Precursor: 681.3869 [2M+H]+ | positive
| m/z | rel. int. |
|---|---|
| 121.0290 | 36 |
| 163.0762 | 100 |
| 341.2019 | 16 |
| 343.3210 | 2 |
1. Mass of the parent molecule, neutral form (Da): 340.1899
2. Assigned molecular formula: C19H24N4O2
3. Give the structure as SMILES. c1ccnnc1NC1CCN(C(=O)c2ccc(OCCC)cc2)CC1
4. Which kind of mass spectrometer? Bruker timsTOF Pro 2
5. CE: 60 eV
6. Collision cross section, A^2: 270.2
